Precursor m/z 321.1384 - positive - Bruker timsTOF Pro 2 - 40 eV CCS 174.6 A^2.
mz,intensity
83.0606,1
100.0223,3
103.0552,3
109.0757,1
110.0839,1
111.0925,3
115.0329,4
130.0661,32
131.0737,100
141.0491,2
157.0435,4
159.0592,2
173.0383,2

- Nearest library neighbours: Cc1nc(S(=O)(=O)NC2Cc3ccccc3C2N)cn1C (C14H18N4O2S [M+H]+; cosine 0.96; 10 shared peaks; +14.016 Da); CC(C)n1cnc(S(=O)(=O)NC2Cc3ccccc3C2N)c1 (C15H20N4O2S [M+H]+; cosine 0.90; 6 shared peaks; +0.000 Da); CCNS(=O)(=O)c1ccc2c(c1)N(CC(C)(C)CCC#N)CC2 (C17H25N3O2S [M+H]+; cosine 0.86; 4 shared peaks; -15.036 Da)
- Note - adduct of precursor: [M+H]+
- Monoisotopic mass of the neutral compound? 320.1307
- Which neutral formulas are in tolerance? C15H20N4O2S (+1.3 ppm), C20H17FN2O (-4.3 ppm), C14H25ClN2O2S (-4.4 ppm), C16H21N2O3P (+6.7 ppm), C19H22ClFO (-10.0 ppm); 49 CHNOPSFCl formulas within 10 ppm
- Candidate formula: C15H20N4O2S
- Major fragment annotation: 157.0435 C6H9N2OS+, 131.0737 C9H9N+, 130.0661 C9H8N+, 115.0329 C4H7N2S+, 111.0925 C6H11N2+, 103.0552 C8H7+
- Hydrogen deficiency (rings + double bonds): 8
- SMILES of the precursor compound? CCn1cc(S(=O)(=O)NC2Cc3ccccc3C2N)nc1C
